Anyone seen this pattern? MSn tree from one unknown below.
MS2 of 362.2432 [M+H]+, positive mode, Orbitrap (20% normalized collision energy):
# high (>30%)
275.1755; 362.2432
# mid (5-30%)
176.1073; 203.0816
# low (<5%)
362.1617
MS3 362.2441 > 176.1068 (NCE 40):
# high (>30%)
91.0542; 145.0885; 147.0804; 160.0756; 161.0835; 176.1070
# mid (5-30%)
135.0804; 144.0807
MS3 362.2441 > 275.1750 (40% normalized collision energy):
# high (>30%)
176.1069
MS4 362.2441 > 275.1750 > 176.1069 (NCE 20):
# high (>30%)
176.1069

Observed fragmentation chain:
C20H32N3O3+ -(C9H18N2O2)-> C11H14NO+
C20H32N3O3+ -(C4H9NO)-> C16H23N2O2+ -(C5H9NO)-> C11H14NO+
Proposed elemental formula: C20H31N3O3. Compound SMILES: COc1cccc2c1CCN(CC(=O)NCC(C)(C)N1CCOCC1)C2.
